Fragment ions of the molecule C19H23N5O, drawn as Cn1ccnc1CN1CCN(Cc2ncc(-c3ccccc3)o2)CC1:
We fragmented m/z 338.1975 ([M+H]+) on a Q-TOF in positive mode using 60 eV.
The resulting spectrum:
ProductMz rel. int.
-------------------
  70.0650      0.05
  77.0385      0.10
  82.0649      0.06
  83.0603      0.22
  84.0676      0.03
  85.0766      0.02
  91.0556      0.03
  95.0606      1.00
  97.0763      0.14
  98.0842      0.62
 103.0546      0.94
 105.0335      0.12
 107.0619      0.02
 111.0927      0.15
 115.0547      0.07
 117.0700      0.15
 136.0876      0.02
 146.0627      0.03
 158.0611      0.07
 172.0756      0.07
